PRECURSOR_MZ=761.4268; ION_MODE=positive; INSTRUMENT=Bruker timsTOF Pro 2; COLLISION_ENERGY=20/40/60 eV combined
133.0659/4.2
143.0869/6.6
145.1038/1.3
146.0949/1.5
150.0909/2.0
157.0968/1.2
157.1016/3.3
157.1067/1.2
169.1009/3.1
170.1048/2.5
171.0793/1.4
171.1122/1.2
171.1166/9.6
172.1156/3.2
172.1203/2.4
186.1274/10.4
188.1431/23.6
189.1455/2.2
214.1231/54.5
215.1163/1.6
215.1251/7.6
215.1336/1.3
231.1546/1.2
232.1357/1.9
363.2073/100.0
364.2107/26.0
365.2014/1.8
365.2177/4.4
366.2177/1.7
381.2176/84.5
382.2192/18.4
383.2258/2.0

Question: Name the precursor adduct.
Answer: [2M+H]+
Question: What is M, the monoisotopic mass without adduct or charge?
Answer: 380.2100
Question: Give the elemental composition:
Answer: C23H28N2O3
Question: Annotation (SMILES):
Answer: C(=O)(NCC1COc2ccccc21)N1CCC(O)(Cc2cccc(C)c2)CC1
Question: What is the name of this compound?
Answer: N-[(2,3-dihydro-1-benzofuran-3-yl)methyl]-4-hydroxy-4-[(3-methylphenyl)methyl]piperidine-1-carboxamide
